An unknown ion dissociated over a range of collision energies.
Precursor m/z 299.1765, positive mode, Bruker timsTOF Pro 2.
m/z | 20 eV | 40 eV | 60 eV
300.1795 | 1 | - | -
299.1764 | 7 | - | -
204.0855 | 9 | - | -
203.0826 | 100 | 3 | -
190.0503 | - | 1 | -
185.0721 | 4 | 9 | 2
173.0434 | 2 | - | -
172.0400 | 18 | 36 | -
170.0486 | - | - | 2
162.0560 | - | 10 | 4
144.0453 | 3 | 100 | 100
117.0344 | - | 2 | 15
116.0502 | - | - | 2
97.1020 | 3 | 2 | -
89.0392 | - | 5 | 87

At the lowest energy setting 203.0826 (C11H11N2O2+) is the base peak; at the highest, 144.0453 (C9H6NO+) is.
Give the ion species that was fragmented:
[M+H]+
What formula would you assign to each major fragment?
203.0826 C11H11N2O2+; 172.0400 C10H6NO2+; 144.0453 C9H6NO+
Anyone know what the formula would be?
C18H22N2O2
Which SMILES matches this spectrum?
CC1CCCCC1N(C)C(=O)c1cc2ccccc2c(=O)[nH]1
